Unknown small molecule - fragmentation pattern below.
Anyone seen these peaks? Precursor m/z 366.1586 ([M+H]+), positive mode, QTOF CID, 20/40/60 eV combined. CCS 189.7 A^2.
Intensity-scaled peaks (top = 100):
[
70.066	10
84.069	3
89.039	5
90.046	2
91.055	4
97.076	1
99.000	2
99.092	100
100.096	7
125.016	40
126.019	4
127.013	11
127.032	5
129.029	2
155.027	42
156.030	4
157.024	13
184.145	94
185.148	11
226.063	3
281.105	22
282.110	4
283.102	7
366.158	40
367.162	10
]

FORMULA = C18H24ClN3O3
SMILES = COc1ccc(Cl)cc1CC(=O)N1CCN(CC(=O)NC2CC2)CC1
